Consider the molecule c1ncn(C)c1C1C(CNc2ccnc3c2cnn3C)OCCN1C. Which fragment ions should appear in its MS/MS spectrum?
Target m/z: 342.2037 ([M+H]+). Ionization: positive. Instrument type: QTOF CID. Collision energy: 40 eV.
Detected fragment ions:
182.129: 4 [C9H16N3O+] | 161.083: 100 [C8H9N4+] | 125.071: 26 [C6H9N2O+] | 112.076: 7 [C6H10NO+] | 100.076: 9 [C5H10NO+] | 83.060: 20 [C4H7N2+]
